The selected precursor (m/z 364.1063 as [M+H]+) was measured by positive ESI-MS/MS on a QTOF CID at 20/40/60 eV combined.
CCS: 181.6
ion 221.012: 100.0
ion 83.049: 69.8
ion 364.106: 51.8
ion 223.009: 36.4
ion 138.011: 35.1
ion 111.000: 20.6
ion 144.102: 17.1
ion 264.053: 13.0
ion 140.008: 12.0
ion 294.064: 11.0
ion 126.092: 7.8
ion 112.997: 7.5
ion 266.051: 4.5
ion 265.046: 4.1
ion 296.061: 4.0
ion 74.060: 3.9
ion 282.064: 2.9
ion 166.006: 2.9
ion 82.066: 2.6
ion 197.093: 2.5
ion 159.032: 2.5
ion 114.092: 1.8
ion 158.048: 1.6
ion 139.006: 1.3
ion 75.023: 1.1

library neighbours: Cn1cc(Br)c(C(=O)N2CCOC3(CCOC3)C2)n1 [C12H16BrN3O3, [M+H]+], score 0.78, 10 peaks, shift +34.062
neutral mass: 363.0986
candidate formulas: C17H18ClN3O4 (+1.2 ppm), C14H20F2N3O2PS (+2.3 ppm), C11H27ClN3O2PS2 (+5.3 ppm); 111 CHNOPSFCl formulas within 10 ppm
formula: C17H18ClN3O4
fragments: 264.053 C12H11ClN3O2+, 221.012 C10H6ClN2O2+, 144.102 C7H14NO2+, 111.000 C6H4Cl+, 83.049 C5H7O+
smiles: O=C(c1nn(-c2ccc(Cl)cc2)cc1O)N1CCOC2(CCOC2)C1
